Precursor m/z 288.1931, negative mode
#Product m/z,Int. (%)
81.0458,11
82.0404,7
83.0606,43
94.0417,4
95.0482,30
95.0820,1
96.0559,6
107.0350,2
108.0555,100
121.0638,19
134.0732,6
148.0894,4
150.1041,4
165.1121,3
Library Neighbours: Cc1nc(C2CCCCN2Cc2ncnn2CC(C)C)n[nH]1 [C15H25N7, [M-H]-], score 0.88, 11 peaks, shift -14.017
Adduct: [M-H]-
Candidate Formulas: C13H27N3O4 (+0.8 ppm), C14H23N7 (-3.9 ppm), C16H26F3N (-4.7 ppm), C14H28FN3S (+5.5 ppm), C11H24FN7O (-7.8 ppm)
Formula: C14H23N7
Precursor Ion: C14H22N7-
Groups: tertiary amine; piperidine
Smiles: CCCn1ncnc1CN1CCCCC1c1n[nH]c(C)n1
Instrument: Bruker timsTOF Pro 2
Collision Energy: 60 eV
Ccs: 181.4
